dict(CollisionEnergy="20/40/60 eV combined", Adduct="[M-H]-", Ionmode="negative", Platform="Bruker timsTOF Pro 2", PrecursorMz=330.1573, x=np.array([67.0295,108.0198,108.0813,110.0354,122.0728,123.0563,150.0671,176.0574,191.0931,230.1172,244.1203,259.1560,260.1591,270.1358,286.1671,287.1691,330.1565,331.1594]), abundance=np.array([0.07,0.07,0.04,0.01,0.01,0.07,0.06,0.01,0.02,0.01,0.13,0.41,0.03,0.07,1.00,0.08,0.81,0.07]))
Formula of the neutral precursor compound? C16H21N5O3. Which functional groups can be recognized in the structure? carboxylic acid; amide; pyrazole. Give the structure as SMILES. CC(C)(C(=O)O)n1cc(NC(=O)c2ccnn2C2CCCC2)cn1.
